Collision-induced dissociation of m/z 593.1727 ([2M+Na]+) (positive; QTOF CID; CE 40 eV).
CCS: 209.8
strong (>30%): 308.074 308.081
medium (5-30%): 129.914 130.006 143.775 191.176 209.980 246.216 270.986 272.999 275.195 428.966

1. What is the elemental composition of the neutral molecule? C15H12FN3O2
2. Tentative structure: CCOc1c(F)cccc1-c1nc(-c2ccccn2)no1
